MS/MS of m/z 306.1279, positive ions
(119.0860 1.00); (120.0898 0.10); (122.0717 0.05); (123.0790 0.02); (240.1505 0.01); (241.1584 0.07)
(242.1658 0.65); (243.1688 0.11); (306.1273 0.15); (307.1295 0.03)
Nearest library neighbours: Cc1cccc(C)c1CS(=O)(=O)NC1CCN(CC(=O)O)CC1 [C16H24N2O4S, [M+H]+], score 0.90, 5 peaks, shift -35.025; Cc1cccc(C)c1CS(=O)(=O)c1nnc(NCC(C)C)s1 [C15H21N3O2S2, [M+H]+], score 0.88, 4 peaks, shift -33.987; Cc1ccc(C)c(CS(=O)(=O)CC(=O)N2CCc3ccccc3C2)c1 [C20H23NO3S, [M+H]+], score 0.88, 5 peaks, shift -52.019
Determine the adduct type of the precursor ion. [M+H]+
Write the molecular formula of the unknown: C15H19N3O2S
Q: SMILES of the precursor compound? c1c(C)cc(C)cc1CS(=O)(=O)Cc1nc(C2CC2)n[nH]1
Which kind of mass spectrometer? Bruker timsTOF Pro 2
CE: 20 eV
Collision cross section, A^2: 169.6
